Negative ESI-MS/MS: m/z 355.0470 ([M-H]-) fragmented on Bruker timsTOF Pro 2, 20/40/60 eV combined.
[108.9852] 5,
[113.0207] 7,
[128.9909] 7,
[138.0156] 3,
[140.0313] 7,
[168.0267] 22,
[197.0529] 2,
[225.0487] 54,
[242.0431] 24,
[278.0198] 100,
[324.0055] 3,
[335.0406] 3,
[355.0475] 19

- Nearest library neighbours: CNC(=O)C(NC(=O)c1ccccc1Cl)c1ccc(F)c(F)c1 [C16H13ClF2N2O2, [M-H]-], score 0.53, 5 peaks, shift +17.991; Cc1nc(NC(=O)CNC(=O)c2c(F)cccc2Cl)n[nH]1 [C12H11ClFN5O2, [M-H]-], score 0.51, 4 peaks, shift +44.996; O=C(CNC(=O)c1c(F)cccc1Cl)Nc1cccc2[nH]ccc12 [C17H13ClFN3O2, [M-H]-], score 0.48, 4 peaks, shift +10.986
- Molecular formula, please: C16H12ClF3N2O2
- Which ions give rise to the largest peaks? 168.0267 C8H4F2NO-, 140.0313 C7H4F2N-, 128.9909 C6H3ClF-
- SMILES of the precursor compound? CNC(=O)C(NC(=O)c1ccc(Cl)cc1F)c1ccc(F)c(F)c1
